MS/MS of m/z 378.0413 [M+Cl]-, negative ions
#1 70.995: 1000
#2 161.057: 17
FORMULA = C13H12F3N5OS
PRECURSOR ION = C13H12ClF3N5OS-
SMILES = Cc1nnsc1C(=O)NC1CN(c2cc(C(F)(F)F)ccn2)C1
INSTRUMENT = Orbitrap ID-X
COLLISION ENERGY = 60% (normalized)
